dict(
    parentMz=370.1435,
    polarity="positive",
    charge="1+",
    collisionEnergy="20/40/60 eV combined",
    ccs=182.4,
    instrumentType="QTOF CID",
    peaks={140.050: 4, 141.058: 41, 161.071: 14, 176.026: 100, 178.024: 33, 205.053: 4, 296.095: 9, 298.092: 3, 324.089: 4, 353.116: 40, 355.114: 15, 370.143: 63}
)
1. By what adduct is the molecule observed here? [M+H]+
2. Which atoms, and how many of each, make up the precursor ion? C19H21ClN5O+
3. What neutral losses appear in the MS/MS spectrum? H3N (ammonia) to 353.116
4. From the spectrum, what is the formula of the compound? C19H20ClN5O
5. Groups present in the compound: amide; secondary amine; benzene ring; pyridine; pyrazole; aryl chloride
6. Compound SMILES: NC(=O)c1cnn2c1CC(CNCc1cc(Cl)cc3cccnc13)CC2
